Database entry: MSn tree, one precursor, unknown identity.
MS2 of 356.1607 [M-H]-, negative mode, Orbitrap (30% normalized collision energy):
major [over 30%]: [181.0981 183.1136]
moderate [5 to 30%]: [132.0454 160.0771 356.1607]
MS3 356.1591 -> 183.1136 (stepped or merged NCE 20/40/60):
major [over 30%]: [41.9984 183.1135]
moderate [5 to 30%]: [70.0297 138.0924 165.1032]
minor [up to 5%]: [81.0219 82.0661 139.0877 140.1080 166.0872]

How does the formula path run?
C19H22N3O4- -(C10H7NO2)-> C9H15N2O2-
formula	C19H23N3O4
name	Protubonine A
smiles	CC(=O)N1c2ccccc2C2(O)CC3C(=O)NC(CC(C)C)C(=O)N3C12
